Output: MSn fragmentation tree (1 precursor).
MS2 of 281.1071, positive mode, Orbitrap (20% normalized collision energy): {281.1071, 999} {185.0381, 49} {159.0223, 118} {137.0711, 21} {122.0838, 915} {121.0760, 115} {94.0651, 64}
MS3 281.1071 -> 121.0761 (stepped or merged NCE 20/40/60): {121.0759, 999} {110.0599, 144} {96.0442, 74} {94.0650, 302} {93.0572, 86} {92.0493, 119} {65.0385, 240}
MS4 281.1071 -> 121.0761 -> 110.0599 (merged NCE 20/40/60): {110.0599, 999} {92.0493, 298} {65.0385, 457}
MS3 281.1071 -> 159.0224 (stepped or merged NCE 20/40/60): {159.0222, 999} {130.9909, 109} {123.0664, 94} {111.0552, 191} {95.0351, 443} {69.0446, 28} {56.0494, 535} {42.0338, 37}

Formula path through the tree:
C12H17N4O2S+ -(C5H8N2O2S)-> C7H9N2+
C12H17N4O2S+ -(C7H10N2)-> C5H7N2O2S+
What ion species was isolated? [M+H]+
Identify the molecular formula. C12H16N4O2S
Inferred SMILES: CCn1cc(S(=O)(=O)N(C)c2cccc(C)n2)cn1
Can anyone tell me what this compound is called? 1-ethyl-N-methyl-N-(6-methylpyridin-2-yl)-1H-pyrazole-4-sulfonamide
